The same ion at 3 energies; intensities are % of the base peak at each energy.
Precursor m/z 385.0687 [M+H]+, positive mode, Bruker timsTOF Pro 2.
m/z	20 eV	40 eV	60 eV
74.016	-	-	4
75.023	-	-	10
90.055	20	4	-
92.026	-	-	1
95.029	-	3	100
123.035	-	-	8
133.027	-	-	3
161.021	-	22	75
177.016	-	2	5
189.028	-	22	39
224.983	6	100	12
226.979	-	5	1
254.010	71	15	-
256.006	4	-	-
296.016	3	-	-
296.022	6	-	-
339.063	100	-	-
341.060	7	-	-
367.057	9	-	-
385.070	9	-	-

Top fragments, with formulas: 339.063 C12H14F3N2O4S+; 161.021 C7H4F3O+; 90.055 C3H8NO2+; 75.023 C6H3+
From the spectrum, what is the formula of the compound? C13H15F3N2O6S
Tentative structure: CC(NC(=O)CCNS(=O)(=O)c1ccc(OC(F)(F)F)cc1)C(=O)O
Known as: (2S)-2-{3-[4-(trifluoromethoxy)benzenesulfonamido]propanamido}propanoic acid
